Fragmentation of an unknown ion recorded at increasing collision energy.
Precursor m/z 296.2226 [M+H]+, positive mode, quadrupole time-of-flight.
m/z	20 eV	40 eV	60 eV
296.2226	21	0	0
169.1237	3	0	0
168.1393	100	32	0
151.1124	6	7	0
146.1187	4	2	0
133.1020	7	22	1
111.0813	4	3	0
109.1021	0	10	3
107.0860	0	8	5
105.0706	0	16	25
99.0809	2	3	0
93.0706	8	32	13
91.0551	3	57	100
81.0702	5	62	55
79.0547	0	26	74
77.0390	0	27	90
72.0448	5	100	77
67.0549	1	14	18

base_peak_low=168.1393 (C10H18NO+); base_peak_high=91.0551 (C7H7+)
Q: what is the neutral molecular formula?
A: C17H29NO3
Q: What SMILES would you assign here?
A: O=C(NC1(CCO)CCOCC1)C1CC1C1CCCCC1
